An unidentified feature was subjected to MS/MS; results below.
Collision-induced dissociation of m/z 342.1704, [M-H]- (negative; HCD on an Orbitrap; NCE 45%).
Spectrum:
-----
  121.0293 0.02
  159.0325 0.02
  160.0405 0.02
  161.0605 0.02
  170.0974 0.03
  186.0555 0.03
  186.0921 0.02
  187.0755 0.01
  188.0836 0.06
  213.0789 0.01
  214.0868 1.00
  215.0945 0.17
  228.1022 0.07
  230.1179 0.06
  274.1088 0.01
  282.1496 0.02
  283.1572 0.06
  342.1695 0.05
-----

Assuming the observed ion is [M-H]-, M is 342.1704 + 1.0073 = 343.1777 Da.
5 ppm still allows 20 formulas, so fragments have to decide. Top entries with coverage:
C12H29N3O6S -0.1 ppm, 88%
C20H25NO4 -2.0 ppm, 100%
C11H27FN5O4P -2.3 ppm, 86%
C11H24F3N7S +3.1 ppm, 84%
Consensus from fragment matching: C20H25NO4 (-2.0 ppm error, RDBE 9).
Given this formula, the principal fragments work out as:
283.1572 C18H21NO2-, loss of C2H3O2
228.1022 C14H14NO2-, loss of C6H10O2
215.0945 C13H13NO2-, loss of C7H11O2
214.0868 C13H12NO2-, loss of C7H12O2
188.0836 C12H12O2-, loss of C8H12NO2
Explained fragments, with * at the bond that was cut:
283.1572 *Oc1ccc(C2(C#N)CCC(*)CC2)cc1OC1CCCC1
Identification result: Cilomilast (C20H25NO4) with SMILES O(c1cc(C2(C#N)CCC(C(=O)O)CC2)ccc1OC)C1CCCC1.
